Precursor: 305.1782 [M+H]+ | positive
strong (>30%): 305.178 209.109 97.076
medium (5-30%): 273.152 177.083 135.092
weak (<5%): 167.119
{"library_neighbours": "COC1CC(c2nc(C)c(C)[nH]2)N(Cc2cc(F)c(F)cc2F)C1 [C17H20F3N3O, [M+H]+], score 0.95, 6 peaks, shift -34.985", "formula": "C16H21FN4O", "fragments": "273.152 C15H18FN4+; 209.109 C11H14FN2O+; 177.083 C10H10FN2+; 97.076 C5H9N2+", "rdbe": "8", "groups": "methoxy, tertiary amine, pyridine, pyrrolidine, imidazole, aryl fluoride", "smiles": "COC1CC(c2nc(C)c(C)[nH]2)N(Cc2ccncc2F)C1", "name": "4-{[(2S,4R)-2-(4,5-dimethyl-1H-imidazol-2-yl)-4-methoxypyrrolidin-1-yl]methyl}-3-fluoropyridine", "instrument": "Bruker timsTOF Pro 2", "collision_energy": "20 eV", "ccs": "165.8"}
